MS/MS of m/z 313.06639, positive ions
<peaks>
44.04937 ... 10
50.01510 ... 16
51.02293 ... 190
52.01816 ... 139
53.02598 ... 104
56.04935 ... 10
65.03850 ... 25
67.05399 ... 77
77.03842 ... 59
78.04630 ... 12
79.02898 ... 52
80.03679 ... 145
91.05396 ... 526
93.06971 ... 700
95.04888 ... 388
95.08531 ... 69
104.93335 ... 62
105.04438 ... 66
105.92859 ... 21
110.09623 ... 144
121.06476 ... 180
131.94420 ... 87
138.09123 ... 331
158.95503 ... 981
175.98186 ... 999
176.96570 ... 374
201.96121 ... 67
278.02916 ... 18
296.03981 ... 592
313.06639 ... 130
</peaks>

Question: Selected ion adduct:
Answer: [M+H]+
Question: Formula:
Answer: C12H17BrN4O
Question: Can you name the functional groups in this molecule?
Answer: amide, primary amine, pyrazole, aryl bromide
Question: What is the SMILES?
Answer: NC1CC2CC(C(=O)NCc3[nH]ncc3Br)CC12
Question: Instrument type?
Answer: Orbitrap ID-X, MSn scans merged into one pseudo-MS2
Question: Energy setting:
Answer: merged NCE 20/30/40/60
